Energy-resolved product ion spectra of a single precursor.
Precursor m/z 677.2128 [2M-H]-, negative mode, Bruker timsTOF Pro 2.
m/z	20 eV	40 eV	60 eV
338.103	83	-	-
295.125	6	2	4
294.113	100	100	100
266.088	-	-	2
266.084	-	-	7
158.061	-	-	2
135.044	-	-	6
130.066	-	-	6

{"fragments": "338.103 C19H16NO5-; 294.113 C18H16NO3-", "formula": "C19H17NO5", "smiles": "O=C(O)C1CN(C(=O)c2ccc3c(c2)OCCO3)Cc2ccccc21"}
